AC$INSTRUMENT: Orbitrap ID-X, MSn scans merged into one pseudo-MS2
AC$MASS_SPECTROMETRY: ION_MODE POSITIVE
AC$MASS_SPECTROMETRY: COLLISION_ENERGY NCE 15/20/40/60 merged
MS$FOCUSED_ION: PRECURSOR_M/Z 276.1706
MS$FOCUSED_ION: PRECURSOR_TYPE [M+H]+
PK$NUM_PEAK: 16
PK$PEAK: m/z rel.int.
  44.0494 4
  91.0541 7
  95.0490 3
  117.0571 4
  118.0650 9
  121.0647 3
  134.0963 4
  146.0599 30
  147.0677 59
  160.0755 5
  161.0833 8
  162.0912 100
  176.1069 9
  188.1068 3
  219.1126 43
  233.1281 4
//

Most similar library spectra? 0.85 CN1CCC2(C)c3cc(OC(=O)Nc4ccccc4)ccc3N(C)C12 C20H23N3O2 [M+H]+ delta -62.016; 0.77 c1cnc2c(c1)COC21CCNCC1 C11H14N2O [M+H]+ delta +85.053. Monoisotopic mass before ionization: 275.1634. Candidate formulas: C15H21N3O2 (-0.2 ppm), C8H21N9S (-2.7 ppm), C10H22ClN7 (+2.9 ppm), C12H22FN3O3 (-4.3 ppm), C10H21F4N3O (+4.5 ppm). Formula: C15H21N3O2. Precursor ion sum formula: C15H22N3O2+. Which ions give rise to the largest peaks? 219.1126 C12H15N2O2+; 176.1069 C11H14NO+; 162.0912 C10H12NO+; 161.0833 C10H11NO+; 160.0755 C10H10NO+; 147.0677 C9H9NO+; 146.0599 C9H8NO+; 134.0963 C9H12N+. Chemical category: Pyrroloindoles. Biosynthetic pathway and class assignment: Alkaloids; Tryptophan alkaloids. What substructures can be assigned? tertiary amine, aniline nitrogen, carbamate, benzene ring, pyrrolidine. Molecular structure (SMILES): CNC(=O)Oc1ccc2c(c1)C1(C)CCN(C)C1N2C. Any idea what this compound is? physostigmine. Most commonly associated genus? Streptomyces.
